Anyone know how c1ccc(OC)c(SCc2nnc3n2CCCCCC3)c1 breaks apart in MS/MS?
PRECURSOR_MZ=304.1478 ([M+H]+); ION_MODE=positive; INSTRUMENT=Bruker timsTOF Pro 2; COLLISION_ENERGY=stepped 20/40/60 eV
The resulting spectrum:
strong (>30%): 136.087 [C7H10N3+] 164.119 [C9H14N3+] 304.149 [C16H22N3OS+]
medium (5-30%): 122.072 [C6H8N3+] 150.103 [C8H12N3+]
Ion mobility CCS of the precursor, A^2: 168.8
